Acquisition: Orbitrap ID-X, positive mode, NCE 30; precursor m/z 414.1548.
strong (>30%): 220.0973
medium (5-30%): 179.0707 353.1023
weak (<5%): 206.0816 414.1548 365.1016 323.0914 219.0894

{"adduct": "[M+H]+", "formula": "C22H23NO7", "class": "Alkaloids and derivatives > Phthalide isoquinolines", "smiles": "COc1ccc2c(c1OC)C(=O)OC2C1c2c(cc3c(c2OC)OCO3)CCN1C", "name": "noscapine"}
